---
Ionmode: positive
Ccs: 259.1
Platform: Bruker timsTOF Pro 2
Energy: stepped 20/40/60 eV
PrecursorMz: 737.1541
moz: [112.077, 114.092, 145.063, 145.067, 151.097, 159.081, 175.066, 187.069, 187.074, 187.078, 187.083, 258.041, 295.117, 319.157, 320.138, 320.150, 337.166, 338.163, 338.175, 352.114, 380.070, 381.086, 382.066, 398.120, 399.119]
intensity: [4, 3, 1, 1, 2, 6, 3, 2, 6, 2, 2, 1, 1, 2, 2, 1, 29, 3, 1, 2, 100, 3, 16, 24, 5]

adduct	[2M+Na]+
formula	C14H19N3O4S2
precursor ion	C28H38N6NaO8S4+
rdbe	7
groups	sulfonamide; morpholine; thiophene
smiles	CCc1nnc(C2CN(S(=O)(=O)c3cc(C)sc3C)CCO2)o1
